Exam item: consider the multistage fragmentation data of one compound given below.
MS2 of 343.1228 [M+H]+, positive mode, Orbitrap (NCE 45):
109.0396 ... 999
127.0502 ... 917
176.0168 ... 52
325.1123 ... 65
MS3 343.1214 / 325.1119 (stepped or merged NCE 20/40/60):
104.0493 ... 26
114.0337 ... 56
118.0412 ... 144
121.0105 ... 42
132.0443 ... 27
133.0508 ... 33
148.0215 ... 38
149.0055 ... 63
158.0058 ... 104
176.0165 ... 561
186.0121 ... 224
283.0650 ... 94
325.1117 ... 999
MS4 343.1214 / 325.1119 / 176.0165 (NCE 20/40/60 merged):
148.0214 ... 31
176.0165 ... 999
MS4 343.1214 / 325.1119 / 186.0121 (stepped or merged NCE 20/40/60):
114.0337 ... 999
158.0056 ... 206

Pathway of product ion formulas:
C17H19N4O2S+, minus H2O gives C17H17N4OS+, minus C8H11N3 gives C9H6NOS+
Which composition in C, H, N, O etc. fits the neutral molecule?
C17H18N4O2S
Write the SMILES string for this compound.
CCCOc1ccc(-c2csc(NC(=O)c3ccn(C)n3)n2)cc1
